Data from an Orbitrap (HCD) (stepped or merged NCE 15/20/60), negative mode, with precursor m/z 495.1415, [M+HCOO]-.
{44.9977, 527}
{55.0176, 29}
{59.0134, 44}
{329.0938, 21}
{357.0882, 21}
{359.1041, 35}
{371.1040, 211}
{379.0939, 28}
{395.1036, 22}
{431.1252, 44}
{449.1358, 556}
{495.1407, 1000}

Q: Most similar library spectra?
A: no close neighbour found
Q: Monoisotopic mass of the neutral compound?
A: 450.1445
Q: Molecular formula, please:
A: C23H27ClO7
Q: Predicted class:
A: Carbohydrates and carbohydrate conjugates
Q: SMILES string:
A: OCC1OC(c2ccc(Cl)c(Cc3ccc(OC4CCOC4)cc3)c2)C(O)C(O)C1O
Q: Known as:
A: Empagliflozin
